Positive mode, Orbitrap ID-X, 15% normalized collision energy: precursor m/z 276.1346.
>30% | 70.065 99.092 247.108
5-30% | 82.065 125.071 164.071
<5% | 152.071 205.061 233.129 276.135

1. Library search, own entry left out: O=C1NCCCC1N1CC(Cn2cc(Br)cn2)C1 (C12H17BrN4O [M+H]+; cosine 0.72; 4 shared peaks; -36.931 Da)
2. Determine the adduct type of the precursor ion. [M+H]+
3. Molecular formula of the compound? C14H17N3O3
4. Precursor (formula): C14H18N3O3+
5. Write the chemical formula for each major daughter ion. 247.108 C13H15N2O3+; 125.071 C6H9N2O+; 99.092 C5H11N2+; 82.065 C5H8N+; 70.065 C4H8N+
6. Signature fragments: 70.065 = pyrrolinium (proline/pyrrolidine immonium)
7. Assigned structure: C1COc2c(NC(=O)NC3C4CNCC43)cccc2O1
